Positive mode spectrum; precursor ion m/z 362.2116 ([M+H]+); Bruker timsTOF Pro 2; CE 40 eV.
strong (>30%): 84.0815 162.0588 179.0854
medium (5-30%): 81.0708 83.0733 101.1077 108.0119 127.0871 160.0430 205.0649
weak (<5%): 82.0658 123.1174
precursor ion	C16H32N3O4S+
formula	C16H31N3O4S
rdbe	3
smiles	CC(C)CC1CC(NC(=O)NCC2CCN(S(C)(=O)=O)C2)CCO1
